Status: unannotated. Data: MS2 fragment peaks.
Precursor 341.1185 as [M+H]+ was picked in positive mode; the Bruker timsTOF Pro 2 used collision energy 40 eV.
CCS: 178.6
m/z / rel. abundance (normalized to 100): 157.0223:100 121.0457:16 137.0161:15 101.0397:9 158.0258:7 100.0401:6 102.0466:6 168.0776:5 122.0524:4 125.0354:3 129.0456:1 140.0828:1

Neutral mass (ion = [M+H]+): 341.1185 - 1.0073 = 340.1112 Da.
Taking C15H18ClFN4O2 from the 81 candidates at 10 ppm (+2.9 ppm error, RDBE 8).
Fragment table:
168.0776 C7H10N3O2+, loss of C8H9ClFN
157.0223 C8H7ClF+, loss of C7H12N4O2
121.0457 C8H6F+, loss of C7H13ClN4O2
Likely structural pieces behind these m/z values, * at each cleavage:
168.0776 *C(=O)CCc1nc(N(C)C)no1
157.0223 *C(C)c1ccc(F)cc1Cl
121.0457 *c1cc(F)ccc1C(*)C
Everything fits CC(NC(=O)CCc1nc(N(C)C)no1)c1ccc(F)cc1Cl, a C15H18ClFN4O2 molecule.
